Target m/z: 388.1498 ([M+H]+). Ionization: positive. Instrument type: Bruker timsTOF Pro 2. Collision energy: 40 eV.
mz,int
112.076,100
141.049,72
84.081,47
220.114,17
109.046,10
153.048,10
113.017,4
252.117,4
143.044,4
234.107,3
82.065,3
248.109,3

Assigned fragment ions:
220.114 C13H15FNO+, 153.048 C7H9N2S+, 141.049 C6H9N2S+, 113.017 C4H5N2S+, 112.076 C6H10NO+, 109.046 C7H6F+, 84.081 C5H10N+
Suggest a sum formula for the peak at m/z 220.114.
C13H15FNO+
Loss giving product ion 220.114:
C7H8N2OS
Which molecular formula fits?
C20H22FN3O2S
Rings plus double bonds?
11
Which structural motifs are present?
amide, benzene ring, piperidine, thiazole, aryl fluoride
Annotated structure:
O=C(Nc1nc(C2CC2)cs1)C1CCCN(C(=O)Cc2ccc(F)cc2)C1
